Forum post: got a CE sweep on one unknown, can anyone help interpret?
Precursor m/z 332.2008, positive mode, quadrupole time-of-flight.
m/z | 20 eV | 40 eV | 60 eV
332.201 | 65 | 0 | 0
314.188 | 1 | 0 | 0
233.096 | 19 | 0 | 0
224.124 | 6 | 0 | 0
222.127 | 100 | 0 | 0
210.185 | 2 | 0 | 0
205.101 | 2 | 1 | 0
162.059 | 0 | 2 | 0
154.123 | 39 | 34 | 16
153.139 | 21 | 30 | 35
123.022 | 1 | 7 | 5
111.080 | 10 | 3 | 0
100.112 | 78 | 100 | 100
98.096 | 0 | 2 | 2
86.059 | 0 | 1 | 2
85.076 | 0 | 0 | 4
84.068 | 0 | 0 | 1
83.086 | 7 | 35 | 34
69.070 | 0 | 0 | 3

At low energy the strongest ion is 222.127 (C8H20N3O2S+), but at high energy 100.112 (C6H14N+) outgrows it.
- Ionized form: [M+H]+
- Top-ranked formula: C15H29N3O3S
- Proposed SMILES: CC1CCCN(S(=O)(=O)NCCNC(=O)CC2CCCC2)C1
